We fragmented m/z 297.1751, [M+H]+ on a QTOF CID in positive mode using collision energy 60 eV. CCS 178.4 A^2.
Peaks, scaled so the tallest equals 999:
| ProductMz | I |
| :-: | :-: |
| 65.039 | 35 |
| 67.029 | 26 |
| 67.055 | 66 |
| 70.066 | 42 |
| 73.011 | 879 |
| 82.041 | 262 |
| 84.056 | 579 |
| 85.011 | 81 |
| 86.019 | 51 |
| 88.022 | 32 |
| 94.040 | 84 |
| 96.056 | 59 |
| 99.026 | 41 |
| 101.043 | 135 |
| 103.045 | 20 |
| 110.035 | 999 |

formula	C14H24N4OS
groups	urea, thioether, pyrazole
smiles	CSC1(CNC(=O)Nc2ccn(CCC(C)C)n2)CC1
name	1-[1-(3-methylbutyl)-1H-pyrazol-3-yl]-3-{[1-(methylsulfanyl)cyclopropyl]methyl}urea
